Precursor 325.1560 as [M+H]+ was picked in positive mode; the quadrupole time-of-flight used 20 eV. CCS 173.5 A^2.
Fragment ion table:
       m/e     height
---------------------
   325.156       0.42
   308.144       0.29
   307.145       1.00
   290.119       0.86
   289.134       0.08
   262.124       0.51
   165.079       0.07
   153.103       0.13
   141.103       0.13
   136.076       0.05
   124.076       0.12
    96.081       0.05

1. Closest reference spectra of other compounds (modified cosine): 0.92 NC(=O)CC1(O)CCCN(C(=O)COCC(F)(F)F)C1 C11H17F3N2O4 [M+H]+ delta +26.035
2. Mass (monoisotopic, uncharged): 324.1485
3. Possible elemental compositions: C16H21FN2O4 (+0.6 ppm), C9H18F6N6 (-3.1 ppm), C10H25N6O2PS (-3.1 ppm), C11H24N4O5S (+6.1 ppm); 41 CHNOPSFCl formulas within 10 ppm
4. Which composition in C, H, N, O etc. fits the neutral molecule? C16H21FN2O4
5. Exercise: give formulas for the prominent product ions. 307.145 C16H20FN2O3+, 290.119 C16H17FNO3+, 289.134 C16H18FN2O2+, 262.124 C15H17FNO2+, 165.079 C9H11NO2+, 141.103 C7H13N2O+, 136.076 C8H10NO+, 124.076 C7H10NO+
6. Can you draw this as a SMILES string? Cc1ccc(F)c(OCC(=O)N2CCCC(O)(CC(N)=O)C2)c1
